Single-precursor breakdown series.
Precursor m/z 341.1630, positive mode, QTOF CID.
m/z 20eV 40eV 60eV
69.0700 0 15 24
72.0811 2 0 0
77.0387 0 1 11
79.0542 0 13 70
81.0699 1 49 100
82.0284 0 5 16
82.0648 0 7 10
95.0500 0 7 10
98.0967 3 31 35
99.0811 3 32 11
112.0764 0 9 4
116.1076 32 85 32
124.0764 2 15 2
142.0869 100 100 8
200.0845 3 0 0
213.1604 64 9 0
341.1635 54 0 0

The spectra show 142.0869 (C7H12NO2+) as the strongest signal at low energy, with 81.0699 (C6H9+) taking its place at high energy.
- Ion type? [M+H]+
- Determine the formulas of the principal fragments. 213.1604 C11H21N2O2+; 142.0869 C7H12NO2+; 124.0764 C7H10NO+; 116.1076 C6H14NO+; 99.0811 C6H11O+; 98.0967 C6H12N+; 95.0500 C6H7O+; 82.0284 C4H4NO+
- Molecular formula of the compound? C17H25ClN2O3
- Annotation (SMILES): CCC(CNC(=O)N1CCC(CO)CC1)Oc1ccccc1Cl
